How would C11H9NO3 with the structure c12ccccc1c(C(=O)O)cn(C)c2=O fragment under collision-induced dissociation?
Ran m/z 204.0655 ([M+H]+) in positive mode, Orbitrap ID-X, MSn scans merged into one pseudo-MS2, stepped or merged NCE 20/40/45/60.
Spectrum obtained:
(204.0649) 100 <C11H10NO3+>;
(186.0548) 38 <C11H8NO2+>;
(172.0392) 21 <C10H6NO2+>;
(160.0392) 22 <C9H6NO2+>;
(145.0520) 62 <C9H7NO+>;
(144.0442) 15 <C9H6NO+>;
(132.0443) 67;
(117.0571) 74 <C8H7N+>;
(116.0494) 14 <C8H6N+>;
(104.0493) 19;
(90.0463) 28;
(89.0385) 35
